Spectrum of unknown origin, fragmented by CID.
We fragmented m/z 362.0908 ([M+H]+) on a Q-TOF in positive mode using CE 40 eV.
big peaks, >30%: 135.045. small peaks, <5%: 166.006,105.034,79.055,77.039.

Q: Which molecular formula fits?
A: C17H16ClN3O4
Q: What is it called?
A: 2-[({[(1,3-dioxaindan-5-yl)methyl]carbamoyl}methyl)amino]-5-chlorobenzamide
Q: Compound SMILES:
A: C(Nc1ccc(Cl)cc1C(N)=O)C(=O)NCc1ccc2c(c1)OCO2
